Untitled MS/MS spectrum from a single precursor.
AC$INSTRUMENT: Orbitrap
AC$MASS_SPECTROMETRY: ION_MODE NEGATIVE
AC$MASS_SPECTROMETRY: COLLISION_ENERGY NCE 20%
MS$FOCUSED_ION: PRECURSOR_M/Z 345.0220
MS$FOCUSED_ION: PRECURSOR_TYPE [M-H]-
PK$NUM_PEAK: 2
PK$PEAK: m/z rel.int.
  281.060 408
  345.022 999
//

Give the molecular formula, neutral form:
C15H11ClN4O2S
Compound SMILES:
O=S(=O)(Nc1ccc(-c2cncnc2)cn1)c1cccc(Cl)c1
